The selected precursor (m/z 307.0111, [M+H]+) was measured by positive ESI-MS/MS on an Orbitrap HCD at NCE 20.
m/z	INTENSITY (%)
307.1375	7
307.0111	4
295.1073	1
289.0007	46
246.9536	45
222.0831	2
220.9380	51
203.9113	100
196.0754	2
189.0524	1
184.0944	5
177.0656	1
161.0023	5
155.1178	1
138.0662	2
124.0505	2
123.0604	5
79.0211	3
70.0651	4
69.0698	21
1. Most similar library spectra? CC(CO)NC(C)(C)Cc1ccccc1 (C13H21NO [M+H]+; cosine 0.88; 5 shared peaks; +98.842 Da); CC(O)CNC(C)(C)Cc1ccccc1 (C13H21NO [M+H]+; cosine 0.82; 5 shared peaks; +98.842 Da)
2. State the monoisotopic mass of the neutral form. 306.0038
3. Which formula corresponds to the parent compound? C10H15BrN2O2S
4. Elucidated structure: Cc1nsc(Br)c1C(=O)NC(C)CC(C)O
